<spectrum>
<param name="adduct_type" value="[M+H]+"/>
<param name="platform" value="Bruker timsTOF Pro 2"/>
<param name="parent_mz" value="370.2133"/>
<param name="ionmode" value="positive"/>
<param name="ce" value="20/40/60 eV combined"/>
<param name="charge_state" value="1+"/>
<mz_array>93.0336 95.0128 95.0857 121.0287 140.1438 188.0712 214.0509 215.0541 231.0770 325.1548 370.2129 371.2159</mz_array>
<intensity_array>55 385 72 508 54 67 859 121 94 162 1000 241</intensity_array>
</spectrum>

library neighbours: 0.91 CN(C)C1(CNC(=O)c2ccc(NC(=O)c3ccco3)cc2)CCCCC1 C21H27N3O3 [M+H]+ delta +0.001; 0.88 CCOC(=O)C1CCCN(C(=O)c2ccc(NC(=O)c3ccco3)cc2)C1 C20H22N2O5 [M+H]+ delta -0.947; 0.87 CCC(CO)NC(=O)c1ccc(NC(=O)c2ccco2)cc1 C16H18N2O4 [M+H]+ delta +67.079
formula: C21H27N3O3
smiles: CN(C)CC1(CNC(=O)c2ccc(NC(=O)c3ccco3)cc2)CCCC1
